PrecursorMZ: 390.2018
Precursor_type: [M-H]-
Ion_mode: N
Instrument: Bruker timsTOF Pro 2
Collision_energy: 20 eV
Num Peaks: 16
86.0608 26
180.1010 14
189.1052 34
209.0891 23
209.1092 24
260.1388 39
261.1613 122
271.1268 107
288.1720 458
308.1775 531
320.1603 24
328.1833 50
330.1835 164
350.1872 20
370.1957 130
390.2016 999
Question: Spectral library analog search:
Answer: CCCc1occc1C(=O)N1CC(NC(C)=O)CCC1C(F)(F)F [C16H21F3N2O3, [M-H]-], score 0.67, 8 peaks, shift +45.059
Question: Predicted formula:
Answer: C18H28F3N3O3
Question: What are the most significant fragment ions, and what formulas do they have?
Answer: 330.1835 C18H24N3O3-, 308.1775 C16H23FN3O2-, 288.1720 C16H22N3O2-
Question: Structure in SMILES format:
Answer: CCCC(=O)N1CCCC(C(=O)N2CC(NC(C)=O)CCC2C(F)(F)F)C1
